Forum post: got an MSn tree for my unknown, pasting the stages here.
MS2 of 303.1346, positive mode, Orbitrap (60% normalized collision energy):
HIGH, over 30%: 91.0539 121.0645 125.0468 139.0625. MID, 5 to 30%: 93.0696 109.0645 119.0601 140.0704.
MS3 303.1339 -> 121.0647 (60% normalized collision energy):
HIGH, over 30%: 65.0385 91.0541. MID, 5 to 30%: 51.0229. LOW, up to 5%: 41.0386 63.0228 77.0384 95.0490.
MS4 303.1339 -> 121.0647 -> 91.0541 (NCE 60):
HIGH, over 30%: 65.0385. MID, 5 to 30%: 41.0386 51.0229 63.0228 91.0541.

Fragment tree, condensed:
C16H19N2O4+ -(C8H10N2O3)-> C8H9O+ -(CH2O)-> C7H7+
ADDUCT: [M+H]+
FORMULA: C16H18N2O4
SMILES: c1(OC)cn(C)c(C(=O)NCc2ccccc2OC)cc1=O
